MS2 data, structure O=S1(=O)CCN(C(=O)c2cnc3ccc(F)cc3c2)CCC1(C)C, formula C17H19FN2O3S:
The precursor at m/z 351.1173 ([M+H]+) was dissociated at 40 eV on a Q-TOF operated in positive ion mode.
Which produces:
146.0409[31] "C9H5FN+"; 147.0487[12] "C6H11O2S+"; 161.0642[15] "C7H13O2S+"; 174.0358[99] "C10H5FNO+"; 174.0722[20]; 175.0790[15]; 176.0520[100]; 188.0513[31] "C11H7FNO+"; 192.0465[22]; 203.0986[46] "C12H12FN2+"; 217.0777[27] "C12H10FN2O+"; 230.0888[11]; 231.0937[62] "C13H12FN2O+"; 271.1251[20] "C16H16FN2O+"; 285.1404[22] "C17H18FN2O+"; 351.1185[55] "C17H20FN2O3S+"
CCS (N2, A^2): 181.7
